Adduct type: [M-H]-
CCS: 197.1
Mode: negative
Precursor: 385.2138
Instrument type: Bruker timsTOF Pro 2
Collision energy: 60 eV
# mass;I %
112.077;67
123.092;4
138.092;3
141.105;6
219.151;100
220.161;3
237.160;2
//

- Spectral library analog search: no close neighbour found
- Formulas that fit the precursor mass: C22H30N2O4 (+1.3 ppm), C20H35O5P (-2.9 ppm), C18H36ClFO5 (-6.4 ppm), C18H32FN4O2P (-9.4 ppm); 59 CHNOPSFCl formulas within 10 ppm
- Which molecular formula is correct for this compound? C22H30N2O4
- Report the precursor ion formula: C22H29N2O4-
- Give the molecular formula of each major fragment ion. 219.151 C13H19N2O-; 141.105 C7H13N2O-; 112.077 C6H10NO-
- Which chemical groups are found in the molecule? carboxylic acid, amide, benzene ring
- Proposed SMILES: O=C(NCC(C(=O)O)c1ccccc1)C1CCC(NC(=O)C2CCCC2)CC1
- Chemical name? 3-[(4-cyclopentaneamidocyclohexyl)formamido]-2-phenylpropanoic acid
